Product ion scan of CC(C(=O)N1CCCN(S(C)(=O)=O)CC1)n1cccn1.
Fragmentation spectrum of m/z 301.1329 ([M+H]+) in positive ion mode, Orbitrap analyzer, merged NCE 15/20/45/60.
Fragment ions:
55.018 (8, C3H3O+), 58.065 (2, C3H8N+), 68.049 (8, C4H6N+), 69.044 (5, C3H5N2+), 70.065 (2, C4H8N+), 95.060 (64, C5H7N2+), 98.084 (11, C5H10N2+), 99.091 (3, C5H11N2+), 101.107 (14, C5H13N2+), 122.027 (2, C3H8NO2S+), 179.085 (15, C6H15N2O2S+), 205.101 (3, C8H17N2O2S+), 233.096 (10, C9H17N2O3S+), 301.133 (100, C12H21N4O3S+)
